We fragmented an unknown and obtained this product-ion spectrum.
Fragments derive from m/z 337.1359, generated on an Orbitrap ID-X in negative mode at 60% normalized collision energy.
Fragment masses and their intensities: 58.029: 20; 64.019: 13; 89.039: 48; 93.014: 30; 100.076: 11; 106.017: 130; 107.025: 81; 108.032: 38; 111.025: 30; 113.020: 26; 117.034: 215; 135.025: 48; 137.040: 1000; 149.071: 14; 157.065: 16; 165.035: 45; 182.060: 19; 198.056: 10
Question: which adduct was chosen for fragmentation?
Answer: [M-H]-
Question: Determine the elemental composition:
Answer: C17H20F2N2O3
Question: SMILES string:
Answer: CC(C)N1C(=O)CCC1C(=O)NC1(c2c(F)cccc2F)COC1
